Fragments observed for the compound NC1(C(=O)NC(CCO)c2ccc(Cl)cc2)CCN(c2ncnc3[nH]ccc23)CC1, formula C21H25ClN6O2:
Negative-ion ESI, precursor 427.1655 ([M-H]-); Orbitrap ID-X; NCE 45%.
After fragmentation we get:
41.9981 10
70.0659 5
133.0516 100
145.0515 35
214.1094 6
216.1245 11
259.1301 6
382.1310 4
427.1646 17
